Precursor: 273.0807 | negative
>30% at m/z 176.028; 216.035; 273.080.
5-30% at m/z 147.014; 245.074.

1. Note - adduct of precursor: [M-H]-
2. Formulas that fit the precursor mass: C7H17Cl2FN6 (+1.5 ppm), C13H14N4OS (-3.1 ppm), C14H15N2O2P (+3.1 ppm), C14H20Cl2O (-4.2 ppm), C7H19ClN4O3S (+4.9 ppm); 15 CHNOPSFCl formulas within 5 ppm
3. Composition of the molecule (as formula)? C13H14N4OS
4. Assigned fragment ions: 245.074 C13H13N2OS-; 216.035 C11H8N2OS-; 176.028 C8H6N3S-
5. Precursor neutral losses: N2 (nitrogen) to 245.074
6. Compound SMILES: c1ccc(-c2nnsc2NC(=O)C2CCCN2)cc1
7. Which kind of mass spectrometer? Orbitrap ID-X
8. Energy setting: 20% (normalized)
